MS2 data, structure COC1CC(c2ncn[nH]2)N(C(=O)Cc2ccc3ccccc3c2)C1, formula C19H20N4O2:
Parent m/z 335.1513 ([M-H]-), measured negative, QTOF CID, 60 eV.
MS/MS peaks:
- 135.068 : 1.00 C6H7N4-
- 93.020 : 0.54 C3HN4-
- 167.093 : 0.47 C7H11N4O-
- 133.052 : 0.42 C6H5N4-
- 68.026 : 0.12 C2H2N3-
- 108.057 : 0.11 C5H6N3-
- 104.038 : 0.10 C6H4N2-
- 168.101 : 0.05
Collision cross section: 257.4
